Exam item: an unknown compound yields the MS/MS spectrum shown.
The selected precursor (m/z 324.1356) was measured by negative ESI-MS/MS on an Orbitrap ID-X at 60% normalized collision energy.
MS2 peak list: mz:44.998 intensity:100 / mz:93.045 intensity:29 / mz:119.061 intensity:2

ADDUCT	[M+HCOO]-
FORMULA	C17H17N3O
SMILES	Cn1cc(C(=O)C2CCc3nc[nH]c3C2)c2ccccc21
NAME	Ramosetron
